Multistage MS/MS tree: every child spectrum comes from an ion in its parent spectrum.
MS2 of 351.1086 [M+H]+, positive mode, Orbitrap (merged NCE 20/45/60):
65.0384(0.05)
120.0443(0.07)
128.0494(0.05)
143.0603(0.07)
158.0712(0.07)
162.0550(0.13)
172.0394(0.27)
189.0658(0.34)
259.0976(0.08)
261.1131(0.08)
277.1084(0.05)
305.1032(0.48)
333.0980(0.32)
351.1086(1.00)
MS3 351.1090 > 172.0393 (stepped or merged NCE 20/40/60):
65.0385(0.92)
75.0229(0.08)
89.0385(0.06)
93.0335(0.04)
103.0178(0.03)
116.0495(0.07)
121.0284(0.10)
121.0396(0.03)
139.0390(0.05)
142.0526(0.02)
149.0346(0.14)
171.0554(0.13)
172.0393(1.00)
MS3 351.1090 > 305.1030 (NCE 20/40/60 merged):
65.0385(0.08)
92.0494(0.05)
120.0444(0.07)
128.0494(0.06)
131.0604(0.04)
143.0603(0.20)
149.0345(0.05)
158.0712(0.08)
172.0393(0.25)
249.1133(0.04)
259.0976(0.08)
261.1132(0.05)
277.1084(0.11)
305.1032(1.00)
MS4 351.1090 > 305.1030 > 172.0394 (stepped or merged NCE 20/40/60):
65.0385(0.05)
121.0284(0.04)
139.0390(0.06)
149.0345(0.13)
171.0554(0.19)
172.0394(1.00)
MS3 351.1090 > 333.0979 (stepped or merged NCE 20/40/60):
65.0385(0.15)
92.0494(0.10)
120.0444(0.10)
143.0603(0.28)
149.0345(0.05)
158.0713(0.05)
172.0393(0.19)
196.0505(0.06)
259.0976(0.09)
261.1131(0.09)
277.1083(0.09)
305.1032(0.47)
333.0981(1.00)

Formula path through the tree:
C18H15N4O4+ -(CH2O2)-> C17H13N4O2+
C18H15N4O4+ -(H2O)-> C18H13N4O3+
Formula	C18H14N4O4
Smiles	O=C(O)c1ccc(Nc2ccnc(Nc3cccc(C(=O)O)c3)n2)cc1
